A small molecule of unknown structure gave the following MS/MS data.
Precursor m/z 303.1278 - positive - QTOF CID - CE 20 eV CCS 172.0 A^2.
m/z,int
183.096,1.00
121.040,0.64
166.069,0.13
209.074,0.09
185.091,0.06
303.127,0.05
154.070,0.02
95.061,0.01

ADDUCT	[M+H]+
FORMULA	C15H18N4OS
SMILES	Cc1nc2c(s1)CCCC2CNC(=O)Nc1cccnc1
